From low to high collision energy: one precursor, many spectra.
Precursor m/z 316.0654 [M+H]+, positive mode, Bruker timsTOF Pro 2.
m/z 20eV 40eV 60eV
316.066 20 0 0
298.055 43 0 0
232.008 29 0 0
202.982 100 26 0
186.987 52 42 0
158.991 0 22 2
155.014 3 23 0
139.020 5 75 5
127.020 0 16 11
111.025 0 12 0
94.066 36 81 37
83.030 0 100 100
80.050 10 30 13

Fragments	298.055 C13H13FNO4S+; 232.008 C8H7FNO4S+; 202.982 C7H4FO4S+; 186.987 C7H4FO3S+; 158.991 C6H4FO2S+; 139.020 C7H4FO2+; 111.025 C6H4FO+; 80.050 C5H6N+
Formula	C13H14FNO5S
Smiles	O=C(O)c1ccc(S(=O)(=O)N2CC(O)(C3CC3)C2)c(F)c1
